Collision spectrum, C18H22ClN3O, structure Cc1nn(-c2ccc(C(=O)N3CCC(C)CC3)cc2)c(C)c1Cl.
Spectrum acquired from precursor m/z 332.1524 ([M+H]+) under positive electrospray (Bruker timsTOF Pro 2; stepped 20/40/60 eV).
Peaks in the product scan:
83.0856 , 3 = C6H11+
101.0394 , 4
102.0469 , 3
126.0918 , 3 = C7H12NO+
128.0506 , 10 = C9H6N+
129.0577 , 7 = C9H7N+
137.0166 , 3
141.0706 , 3
155.0614 , 4
164.0271 , 19
169.0759 , 13 = C11H9N2+
170.0835 , 12 = C11H10N2+
205.0532 , 14 = C11H10ClN2+
233.0481 , 79 = C12H10ClN2O+
332.1530 , 100 = C18H23ClN3O+
CCS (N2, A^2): 187.4
